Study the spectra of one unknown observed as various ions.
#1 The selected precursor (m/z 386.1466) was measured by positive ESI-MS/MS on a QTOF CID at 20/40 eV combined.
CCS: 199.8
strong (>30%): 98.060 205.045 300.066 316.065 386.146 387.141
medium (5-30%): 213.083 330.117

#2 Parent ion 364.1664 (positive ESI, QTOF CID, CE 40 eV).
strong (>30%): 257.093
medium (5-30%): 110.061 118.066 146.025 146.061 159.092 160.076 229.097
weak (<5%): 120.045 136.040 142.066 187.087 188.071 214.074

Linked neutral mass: 363.1574 from 386.1466 as [M+Na]+; 363.1591 from 364.1664 as [M+H]+
1. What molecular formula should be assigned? C21H21N3O3
2. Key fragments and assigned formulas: from the [M+H]+ precursor, 257.093 C14H13N2O3+, 146.061 C9H8NO+, 146.025 C8H4NO2+, 118.066 C8H8N+, 110.061 C6H8NO+
3. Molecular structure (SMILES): Cc1cccc(NC(=O)c2cccc(NC(=O)Cc3c(C)noc3C)c2)c1
4. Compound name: 3-[2-(3,5-dimethyl-1,2-oxazol-4-yl)acetamido]-N-(3-methylphenyl)benzamide
